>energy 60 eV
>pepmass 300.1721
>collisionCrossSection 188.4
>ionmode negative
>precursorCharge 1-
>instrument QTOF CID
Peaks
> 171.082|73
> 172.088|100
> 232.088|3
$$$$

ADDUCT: [M-H]-
FORMULA: C17H23N3O2
FRAGMENTS: 172.088 C10H10N3-
RDBE: 8
SMILES: Cc1ccccc1-c1cc(NC(=O)CC(C)C)n(CCO)n1
